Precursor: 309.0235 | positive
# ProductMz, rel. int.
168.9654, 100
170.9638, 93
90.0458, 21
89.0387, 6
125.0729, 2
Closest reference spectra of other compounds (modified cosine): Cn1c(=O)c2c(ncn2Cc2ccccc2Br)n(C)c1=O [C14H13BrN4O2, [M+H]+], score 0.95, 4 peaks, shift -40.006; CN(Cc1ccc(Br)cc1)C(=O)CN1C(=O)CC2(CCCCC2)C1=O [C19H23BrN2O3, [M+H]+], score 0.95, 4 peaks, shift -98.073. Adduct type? [M+H]+. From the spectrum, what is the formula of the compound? C13H13BrN2O2. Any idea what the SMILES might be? O=C1CN(C2CC2)C(=O)N1Cc1cccc(Br)c1. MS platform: Bruker timsTOF Pro 2. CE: 40 eV. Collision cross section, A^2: 159.6.
